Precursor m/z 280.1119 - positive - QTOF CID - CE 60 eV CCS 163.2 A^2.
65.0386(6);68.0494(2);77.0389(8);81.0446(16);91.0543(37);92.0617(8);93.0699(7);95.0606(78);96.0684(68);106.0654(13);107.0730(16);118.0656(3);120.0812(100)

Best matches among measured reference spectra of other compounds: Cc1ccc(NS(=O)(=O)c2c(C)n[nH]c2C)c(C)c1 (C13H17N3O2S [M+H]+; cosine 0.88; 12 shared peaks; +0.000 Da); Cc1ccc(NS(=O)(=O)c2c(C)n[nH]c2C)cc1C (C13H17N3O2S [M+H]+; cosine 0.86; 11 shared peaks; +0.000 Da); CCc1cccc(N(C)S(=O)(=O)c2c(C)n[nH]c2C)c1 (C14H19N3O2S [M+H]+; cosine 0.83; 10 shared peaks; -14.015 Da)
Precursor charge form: [M+H]+
Formula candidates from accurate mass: C13H17N3O2S (+1.7 ppm), C12H19ClFNO3 (+3.1 ppm), C8H12F3N7O (-3.3 ppm), C11H19FNO4P (+3.8 ppm), C18H14FNO (-4.7 ppm); 24 CHNOPSFCl formulas within 10 ppm
Give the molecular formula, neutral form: C13H17N3O2S
Looking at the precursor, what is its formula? C13H18N3O2S+
What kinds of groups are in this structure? aniline nitrogen; sulfonamide; benzene ring; pyrazole
SMILES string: c1(C)n[nH]c(C)c1S(=O)(=O)N(C)c1cccc(C)c1
Proper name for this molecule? N,3,5-trimethyl-N-(3-methylphenyl)-1H-pyrazole-4-sulfonamide
